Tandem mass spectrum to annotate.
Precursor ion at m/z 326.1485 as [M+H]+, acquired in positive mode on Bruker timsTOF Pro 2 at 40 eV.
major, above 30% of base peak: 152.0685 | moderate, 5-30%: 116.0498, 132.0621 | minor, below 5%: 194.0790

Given [M+H]+, one obtains M = 326.1485 - 1.0073 = 325.1412 Da.
Elemental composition C16H18F3N3O (+3.2 ppm, RDBE 8), picked from 38 formulas within 10 ppm.
Fragment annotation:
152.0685 C6H9F3N+, loss of C10H10N2O
132.0621 C6H8F2N+, loss of C10H11FN2O
116.0498 C8H6N+, loss of C8H13F3N2O
Putative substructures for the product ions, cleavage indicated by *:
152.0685 *C1CCC(C(F)(F)F)N(*)C1
116.0498 *Cc1ccc(C#N)cc1
Solution: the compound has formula C16H18F3N3O and SMILES CC(=O)N1CC(NCc2ccc(C#N)cc2)CCC1C(F)(F)F.
